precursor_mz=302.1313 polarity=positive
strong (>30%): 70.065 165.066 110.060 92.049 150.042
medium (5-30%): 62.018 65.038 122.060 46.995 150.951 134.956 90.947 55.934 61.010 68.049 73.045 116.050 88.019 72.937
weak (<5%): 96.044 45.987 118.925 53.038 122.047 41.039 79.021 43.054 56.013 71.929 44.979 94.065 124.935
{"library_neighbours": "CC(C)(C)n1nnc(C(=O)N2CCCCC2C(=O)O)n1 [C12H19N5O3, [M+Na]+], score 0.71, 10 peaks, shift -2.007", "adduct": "[M+H]+", "candidate_formulas": "C13H17F2N3O3 (+0.7 ppm), C14H21FNO3P (-0.9 ppm), C16H19N3OS (-2.9 ppm); 17 CHNOPSFCl formulas within 5 ppm", "formula": "C13H17F2N3O3", "fragments": "165.066 C8H9N2O2+, 110.060 C6H8NO+, 70.065 C4H8N+", "diagnostic_ions": "70.065 = pyrrolinium (proline/pyrrolidine immonium)", "smiles": "COc1ccc(C)nc1NC(=O)N1CCC(OC(F)F)C1", "instrument": "Orbitrap ID-X", "collision_energy": "NCE 60"}
